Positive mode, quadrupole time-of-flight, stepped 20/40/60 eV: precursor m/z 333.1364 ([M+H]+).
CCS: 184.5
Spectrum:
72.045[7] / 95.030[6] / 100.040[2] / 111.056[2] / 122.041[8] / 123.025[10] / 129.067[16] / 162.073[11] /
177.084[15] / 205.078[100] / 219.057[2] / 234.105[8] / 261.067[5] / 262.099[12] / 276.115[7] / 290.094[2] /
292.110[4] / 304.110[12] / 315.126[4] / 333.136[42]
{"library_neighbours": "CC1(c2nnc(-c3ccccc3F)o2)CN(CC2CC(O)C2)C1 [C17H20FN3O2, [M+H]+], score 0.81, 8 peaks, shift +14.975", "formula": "C16H17FN4O3", "fragments": "304.110 C15H15FN3O3+; 262.099 C13H13FN3O2+; 205.078 C11H10FN2O+; 177.084 C10H10FN2+; 129.067 C5H9N2O2+", "smiles": "CC1(c2nnc(-c3cccc(F)c3)o2)CN(C(=O)C2(O)CNC2)C1"}
